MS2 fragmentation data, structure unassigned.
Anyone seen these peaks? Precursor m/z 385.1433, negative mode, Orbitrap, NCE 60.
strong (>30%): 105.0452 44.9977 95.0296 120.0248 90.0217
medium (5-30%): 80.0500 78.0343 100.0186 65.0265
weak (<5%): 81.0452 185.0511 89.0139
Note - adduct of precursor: [M+HCOO]-. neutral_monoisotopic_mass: 340.1448. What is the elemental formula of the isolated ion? C18H18FN6O3-. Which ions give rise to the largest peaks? 120.0248 C7H3FN-, 95.0296 C6H4F-, 80.0500 C5H6N-, 78.0343 C5H4N-, 65.0265 C4H3N-. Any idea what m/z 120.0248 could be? C7H3FN-. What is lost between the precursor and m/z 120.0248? C11H15N5O3. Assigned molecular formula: C17H17FN6O. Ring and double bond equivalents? 12. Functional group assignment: amide, benzene ring, pyrazole, aryl fluoride. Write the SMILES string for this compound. Cn1cc(-c2cn(C(C(=O)NC3CC3)c3ccc(F)cc3)nn2)cn1.
